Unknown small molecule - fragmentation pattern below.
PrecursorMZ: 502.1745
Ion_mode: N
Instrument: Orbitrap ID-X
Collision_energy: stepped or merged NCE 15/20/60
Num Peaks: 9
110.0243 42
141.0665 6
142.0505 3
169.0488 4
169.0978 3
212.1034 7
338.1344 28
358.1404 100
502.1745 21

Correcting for [M+Cl]-, the parent compound comes out at 502.1745 - 34.9694 = 467.2051 Da.
Exam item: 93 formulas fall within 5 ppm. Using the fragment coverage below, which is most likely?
C17H33N5O8S +0.2 ppm, 100%
C15H27F2N9O6 -0.3 ppm, 100%
C25H29N3O6 -1.1 ppm, 100%
C22H30FN3O7 -3.6 ppm, 100%
The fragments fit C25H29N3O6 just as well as C22H30FN3O7, but the true formula is C22H30FN3O7 (-3.6 ppm, RDBE 9).
Fragment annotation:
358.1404 C18H20N3O5-, loss of C4H10ClFO2
338.1344 C15H20N3O6-, loss of C7H10ClFO
212.1034 C9H14N3O3-, loss of C13H16ClFO4
169.0978 C8H13N2O2-, loss of C14H17ClFNO5
142.0505 C6H8NO3-, loss of C16H22ClFN2O4
141.0665 C6H9N2O2-, loss of C16H21ClFNO5
110.0243 C5H4NO2-, loss of C17H26ClFN2O5
Candidate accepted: COC(=O)CC(NC(=O)C(C)NC(=O)C(NC(=O)OCc1ccccc1)C(C)C)C(=O)CF, C22H30FN3O7.
Can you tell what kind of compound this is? Peptidomimetics / Hybrid peptides
